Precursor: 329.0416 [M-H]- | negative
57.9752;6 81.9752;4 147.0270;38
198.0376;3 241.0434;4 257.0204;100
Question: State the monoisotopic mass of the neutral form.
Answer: 330.0497
Question: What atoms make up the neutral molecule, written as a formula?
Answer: C16H14N2O2S2
Question: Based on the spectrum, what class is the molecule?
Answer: Organoheterocyclic compounds / Thienopyrimidines
Question: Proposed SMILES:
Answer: Cc1ccc(-c2csc3ncnc(SCCC(=O)O)c23)cc1
Question: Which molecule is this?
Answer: TTP 22
Question: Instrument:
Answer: Orbitrap ID-X
Question: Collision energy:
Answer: merged NCE 15/20/60
